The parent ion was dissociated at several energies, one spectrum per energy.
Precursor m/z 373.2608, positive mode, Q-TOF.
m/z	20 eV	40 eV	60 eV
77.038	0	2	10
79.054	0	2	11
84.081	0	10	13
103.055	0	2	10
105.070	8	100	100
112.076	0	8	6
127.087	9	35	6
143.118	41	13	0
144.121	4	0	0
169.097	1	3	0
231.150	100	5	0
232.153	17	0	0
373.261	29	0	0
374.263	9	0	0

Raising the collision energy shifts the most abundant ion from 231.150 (C14H19N2O+) to 105.070 (C8H9+).
{"adduct": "[M+H]+", "fragments": "231.150 C14H19N2O+, 143.118 C7H15N2O+, 127.087 C6H11N2O+, 105.070 C8H9+, 103.055 C8H7+, 84.081 C5H10N+, 79.054 C6H7+, 77.038 C6H5+", "formula": "C21H32N4O2", "name": "N-methyl-2-({[1-(1-phenylethyl)piperidin-4-yl]carbamoyl}amino)cyclopentane-1-carboxamide", "smiles": "CNC(=O)C1CCCC1NC(=O)NC1CCN(C(C)c2ccccc2)CC1"}
